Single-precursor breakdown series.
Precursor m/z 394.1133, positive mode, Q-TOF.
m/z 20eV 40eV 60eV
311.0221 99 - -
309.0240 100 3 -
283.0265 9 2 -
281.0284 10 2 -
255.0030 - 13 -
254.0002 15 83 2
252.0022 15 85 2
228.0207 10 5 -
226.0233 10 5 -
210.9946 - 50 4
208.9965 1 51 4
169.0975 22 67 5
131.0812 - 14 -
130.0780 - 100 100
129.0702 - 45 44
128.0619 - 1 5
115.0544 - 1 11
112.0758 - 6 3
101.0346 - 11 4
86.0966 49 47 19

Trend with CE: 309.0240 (C13H14BrN2O2+) dominant early, 130.0780 (C10H10+) dominant late.
adduct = [M+H]+
formula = C18H24BrN3O2
smiles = O=C(CNC(=O)N1CCCC1c1ccc(Br)cc1)N1CCCCC1
